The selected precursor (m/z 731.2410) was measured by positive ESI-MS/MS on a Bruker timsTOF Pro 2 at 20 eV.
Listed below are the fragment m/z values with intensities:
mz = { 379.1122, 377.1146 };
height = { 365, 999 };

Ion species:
[2M+Na]+
Determine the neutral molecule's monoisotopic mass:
354.1247
Candidate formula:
C19H19ClN4O
Formula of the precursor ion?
C38H38Cl2N8NaO2+
